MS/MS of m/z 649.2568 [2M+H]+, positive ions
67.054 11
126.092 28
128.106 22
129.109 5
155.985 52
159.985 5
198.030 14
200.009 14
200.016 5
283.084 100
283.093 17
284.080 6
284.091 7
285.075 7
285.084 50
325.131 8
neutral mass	324.1241
formula	C16H21ClN2O3
precursor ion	C32H43Cl2N4O6+
fragments	283.084 C13H16ClN2O3+, 155.985 C6H3ClNO2+, 128.106 C7H14NO+, 126.092 C7H12NO+, 67.054 C5H7+
groups	amide; pyridine; morpholine; aryl chloride
smiles	CC(C)Oc1ncc(C(=O)N2CCOC3CCCC32)cc1Cl
instrument	Bruker timsTOF Pro 2
collision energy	60 eV
ccs	252.8
